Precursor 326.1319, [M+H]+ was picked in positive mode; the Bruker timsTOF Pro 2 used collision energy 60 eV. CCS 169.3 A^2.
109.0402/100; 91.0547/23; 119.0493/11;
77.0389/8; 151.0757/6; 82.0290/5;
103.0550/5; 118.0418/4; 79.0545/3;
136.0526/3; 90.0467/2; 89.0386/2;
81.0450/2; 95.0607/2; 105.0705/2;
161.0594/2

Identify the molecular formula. C15H17F2N3O3
What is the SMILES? C(F)(F)Oc1ccc(CCNC(=O)c2cnn(C)c2)cc1OC
Molecule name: N-{2-[4-(difluoromethoxy)-3-methoxyphenyl]ethyl}-1-methyl-1H-pyrazole-4-carboxamide
